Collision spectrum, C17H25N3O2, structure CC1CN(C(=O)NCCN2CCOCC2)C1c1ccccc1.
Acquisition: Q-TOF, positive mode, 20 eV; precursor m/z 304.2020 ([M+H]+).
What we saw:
dominant: 157.0981
intermediate: 99.0559,186.1244,304.2021
minor: 131.0864,131.1185,148.1131,217.1339
